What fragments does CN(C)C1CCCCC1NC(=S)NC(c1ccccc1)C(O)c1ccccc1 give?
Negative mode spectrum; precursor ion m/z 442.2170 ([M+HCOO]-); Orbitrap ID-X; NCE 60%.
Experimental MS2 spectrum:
mz,intensity
44.9976,88
45.9752,8
91.0547,41
130.0527,10
131.0608,10
194.0966,100
290.1688,11
